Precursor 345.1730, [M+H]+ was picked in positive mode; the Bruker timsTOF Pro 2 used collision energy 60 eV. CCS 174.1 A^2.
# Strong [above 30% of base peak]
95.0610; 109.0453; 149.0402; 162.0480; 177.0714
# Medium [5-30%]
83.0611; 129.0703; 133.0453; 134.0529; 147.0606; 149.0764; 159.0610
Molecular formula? C18H21FN4O2
Output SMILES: Cc1c(C(C)NC(=O)N(C)Cc2cnn(C)c2)oc2ccc(F)cc12
